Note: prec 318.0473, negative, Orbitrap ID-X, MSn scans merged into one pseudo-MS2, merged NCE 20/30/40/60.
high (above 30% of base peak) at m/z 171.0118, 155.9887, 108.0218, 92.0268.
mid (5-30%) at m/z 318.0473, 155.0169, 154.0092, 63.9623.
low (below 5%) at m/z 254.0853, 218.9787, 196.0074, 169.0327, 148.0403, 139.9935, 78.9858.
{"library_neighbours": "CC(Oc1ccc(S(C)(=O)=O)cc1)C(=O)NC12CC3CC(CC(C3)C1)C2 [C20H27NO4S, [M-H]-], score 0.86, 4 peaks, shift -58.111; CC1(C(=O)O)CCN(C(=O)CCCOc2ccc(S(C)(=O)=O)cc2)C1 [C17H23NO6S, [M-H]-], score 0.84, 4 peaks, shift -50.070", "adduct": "[M-H]-", "candidate_formulas": "C12H17NO5S2 (-0.7 ppm), C7H18ClN5O3S2 (+1.9 ppm), C11H17Cl2F2NO3 (-2.4 ppm); 33 CHNOPSFCl formulas within 5 ppm", "formula": "C12H17NO5S2", "fragments": "218.9787 C7H7O4S2-; 155.0169 C7H7O2S-; 154.0092 C7H6O2S-; 78.9858 CH3O2S-; 63.9623 O2S-", "smiles": "CS(=O)(=O)c1ccc(S(=O)(=O)NC2(CO)CCC2)cc1"}
